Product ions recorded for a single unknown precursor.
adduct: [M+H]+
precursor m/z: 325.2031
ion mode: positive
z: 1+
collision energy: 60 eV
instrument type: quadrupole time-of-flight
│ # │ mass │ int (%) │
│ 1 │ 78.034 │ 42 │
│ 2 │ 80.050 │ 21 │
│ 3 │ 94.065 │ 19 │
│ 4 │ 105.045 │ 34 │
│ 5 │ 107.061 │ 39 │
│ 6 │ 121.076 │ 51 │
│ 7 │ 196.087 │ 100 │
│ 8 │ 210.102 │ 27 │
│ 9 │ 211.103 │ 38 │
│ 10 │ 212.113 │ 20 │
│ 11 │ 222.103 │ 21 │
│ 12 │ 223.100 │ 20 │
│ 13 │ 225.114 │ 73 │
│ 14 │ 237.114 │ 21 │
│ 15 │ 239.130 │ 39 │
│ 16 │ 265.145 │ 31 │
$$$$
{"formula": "C19H24N4O", "name": "2-(propan-2-yl)-4-[2-(pyridin-2-yl)-5H,6H,7H-cyclopenta[d]pyrimidin-4-yl]morpholine", "smiles": "CC(C)C1CN(c2nc(-c3ccccn3)nc3c2CCC3)CCO1"}
